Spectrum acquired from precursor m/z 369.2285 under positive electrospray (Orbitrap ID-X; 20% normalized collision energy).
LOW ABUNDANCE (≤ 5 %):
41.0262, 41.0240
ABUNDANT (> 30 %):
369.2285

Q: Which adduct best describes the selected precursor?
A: [M+H]+
Q: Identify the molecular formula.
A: C21H28N4O2
Q: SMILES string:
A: CCN(CC)c1ncc2c(n1)CCC(C(=O)NCc1cccc(OC)c1)C2
Q: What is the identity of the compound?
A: 2-(DIETHYLAMINO)-N-[(3-METHOXYPHENYL)METHYL]-5,6,7,8-TETRAHYDROQUINAZOLINE-6-CARBOXAMIDE
